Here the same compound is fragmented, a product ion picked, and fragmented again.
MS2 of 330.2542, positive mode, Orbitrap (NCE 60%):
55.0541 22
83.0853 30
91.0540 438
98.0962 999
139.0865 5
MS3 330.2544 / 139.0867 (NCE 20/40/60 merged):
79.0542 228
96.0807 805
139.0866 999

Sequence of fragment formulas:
C20H32N3O+, minus C13H21N gives C7H11N2O+
1. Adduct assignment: [M+H]+
2. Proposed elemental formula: C20H31N3O
3. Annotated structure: O=C(NC1CCCCC1)N(Cc1ccccc1)CC1CCNCC1
